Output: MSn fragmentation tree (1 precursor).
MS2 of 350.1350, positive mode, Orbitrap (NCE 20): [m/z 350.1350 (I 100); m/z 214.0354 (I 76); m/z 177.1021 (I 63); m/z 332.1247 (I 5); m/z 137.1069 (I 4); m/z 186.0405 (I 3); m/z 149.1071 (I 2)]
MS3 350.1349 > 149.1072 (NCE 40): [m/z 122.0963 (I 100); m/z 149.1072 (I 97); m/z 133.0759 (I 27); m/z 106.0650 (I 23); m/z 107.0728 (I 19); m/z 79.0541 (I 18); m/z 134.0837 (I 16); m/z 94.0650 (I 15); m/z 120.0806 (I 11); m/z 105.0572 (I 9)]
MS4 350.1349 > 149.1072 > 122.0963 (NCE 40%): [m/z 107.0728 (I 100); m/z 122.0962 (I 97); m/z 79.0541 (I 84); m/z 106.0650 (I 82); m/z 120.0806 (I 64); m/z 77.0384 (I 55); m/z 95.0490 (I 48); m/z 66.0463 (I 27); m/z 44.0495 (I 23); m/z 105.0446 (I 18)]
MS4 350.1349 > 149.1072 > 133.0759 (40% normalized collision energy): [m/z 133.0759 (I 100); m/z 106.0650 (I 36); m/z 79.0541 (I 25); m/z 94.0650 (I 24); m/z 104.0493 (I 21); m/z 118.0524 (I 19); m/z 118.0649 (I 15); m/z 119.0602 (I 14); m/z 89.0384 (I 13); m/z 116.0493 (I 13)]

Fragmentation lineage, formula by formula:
C17H24N3OS2+ -(C8H11NOS2)-> C9H13N2+ -(CHN)-> C8H12N+
C17H24N3OS2+ -(C8H11NOS2)-> C9H13N2+ -(CH4)-> C8H9N2+
{"adduct": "[M+H]+", "formula": "C17H23N3OS2", "smiles": "CN(C)c1ccc(NC(=O)CSc2nc(C(C)(C)C)cs2)cc1"}
